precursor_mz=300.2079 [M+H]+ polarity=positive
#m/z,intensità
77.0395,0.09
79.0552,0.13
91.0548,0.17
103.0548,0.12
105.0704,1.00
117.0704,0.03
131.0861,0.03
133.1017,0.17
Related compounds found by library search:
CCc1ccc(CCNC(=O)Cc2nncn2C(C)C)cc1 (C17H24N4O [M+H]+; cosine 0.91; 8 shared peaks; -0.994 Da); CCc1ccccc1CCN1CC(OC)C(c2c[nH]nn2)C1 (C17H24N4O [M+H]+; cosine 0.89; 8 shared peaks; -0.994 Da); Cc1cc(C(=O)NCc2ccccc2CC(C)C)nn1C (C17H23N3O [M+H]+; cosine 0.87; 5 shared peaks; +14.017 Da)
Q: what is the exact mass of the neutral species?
299.1998
Which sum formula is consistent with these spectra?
C18H25N3O
Characteristic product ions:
91.0548 = benzyl/tropylium; 77.0395 = phenyl
Identity:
2-[(4R)-1-[2-(4-ethylphenyl)ethyl]-4-methoxypyrrolidin-2-yl]-1H-imidazole
Can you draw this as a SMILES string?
CCc1ccc(CCN2CC(OC)CC2c2ncc[nH]2)cc1
Instrument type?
Bruker timsTOF Pro 2
Collision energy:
60 eV
CCS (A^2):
169.7
